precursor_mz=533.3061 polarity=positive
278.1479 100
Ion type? [2M+Na]+
State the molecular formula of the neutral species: C12H21N3O3
Instrument: Bruker timsTOF Pro 2
Energy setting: 20 eV
CCS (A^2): 226.8
